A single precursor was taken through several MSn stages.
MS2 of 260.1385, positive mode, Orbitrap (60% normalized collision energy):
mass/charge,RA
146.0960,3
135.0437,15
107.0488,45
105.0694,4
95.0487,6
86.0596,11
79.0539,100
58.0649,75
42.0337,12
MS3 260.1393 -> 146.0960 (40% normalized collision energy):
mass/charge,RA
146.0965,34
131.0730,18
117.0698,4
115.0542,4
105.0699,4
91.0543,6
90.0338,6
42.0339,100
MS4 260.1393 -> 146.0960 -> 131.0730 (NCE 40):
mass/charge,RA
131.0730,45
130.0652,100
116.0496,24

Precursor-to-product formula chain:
C14H18N3O2+ -(C4H6N2O2)-> C10H12N+ -(CH3)-> C9H9N+
Adduct	[M+H]+
Formula	C14H17N3O2
Smiles	CN(CCn1cccn1)C(C(=O)O)c1ccccc1
